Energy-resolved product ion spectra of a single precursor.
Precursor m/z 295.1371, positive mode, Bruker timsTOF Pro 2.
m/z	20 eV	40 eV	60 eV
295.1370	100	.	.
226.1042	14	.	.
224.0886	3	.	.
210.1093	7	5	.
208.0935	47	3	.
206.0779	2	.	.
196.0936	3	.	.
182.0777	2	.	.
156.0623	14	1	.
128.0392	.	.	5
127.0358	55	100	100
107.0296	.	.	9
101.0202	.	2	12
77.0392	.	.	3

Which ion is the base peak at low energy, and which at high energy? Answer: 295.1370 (C14H17F2N4O+) and 127.0358 (C7H5F2+), respectively.
Adduct: [M+H]+
Fragments: 226.1042 C12H14F2NO+; 208.0935 C12H12F2N+; 156.0623 C8H8F2N+; 127.0358 C7H5F2+
Formula: C14H16F2N4O
Smiles: OC1(Cn2ccnn2)CCN(Cc2c(F)cccc2F)C1
